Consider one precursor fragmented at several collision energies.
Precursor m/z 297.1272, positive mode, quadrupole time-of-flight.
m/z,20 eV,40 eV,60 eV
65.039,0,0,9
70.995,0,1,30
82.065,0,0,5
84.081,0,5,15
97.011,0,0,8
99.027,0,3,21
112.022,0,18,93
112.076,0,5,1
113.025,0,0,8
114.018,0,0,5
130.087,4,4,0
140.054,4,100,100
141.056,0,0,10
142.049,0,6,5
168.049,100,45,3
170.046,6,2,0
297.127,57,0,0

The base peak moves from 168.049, C8H10NOS+, at the lowest energy to 140.054, C7H10NS+, at the highest.
How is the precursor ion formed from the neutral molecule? [M+H]+
Which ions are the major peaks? 168.049 C8H10NOS+; 140.054 C7H10NS+; 112.022 C5H6NS+; 84.081 C5H10N+
Suggest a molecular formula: C14H20N2O3S
What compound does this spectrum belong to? 1-[4-(2-methyl-1,3-thiazol-4-yl)butanoyl]piperidine-3-carboxylic acid
Resolved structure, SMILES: Cc1nc(CCCC(=O)N2CCCC(C(=O)O)C2)cs1
